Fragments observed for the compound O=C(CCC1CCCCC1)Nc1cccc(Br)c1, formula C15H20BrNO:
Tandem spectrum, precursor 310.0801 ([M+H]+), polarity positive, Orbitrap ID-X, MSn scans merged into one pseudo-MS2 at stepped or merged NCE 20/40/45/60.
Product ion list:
Peak m/z	51.0229	54.0338	55.0541	65.0385	66.0463	67.0540	69.0696	77.0385	79.0540	91.0541	92.0494	93.0572	93.0697	95.0490	95.0853	121.1010	171.9755	310.0802
rel. int.	15	5	4	15	32	9	5	8	15	5	10	100	16	3	3	15	24	89
annotation	C4H3+	C3H4N+	C4H7+	C5H5+	C5H6+	C5H7+	C5H9+	C6H5+	C6H7+	C7H7+	C6H6N+	C6H7N+	C7H9+	C6H7O+	C7H11+	C9H13+	C6H7BrN+	C15H21BrNO+
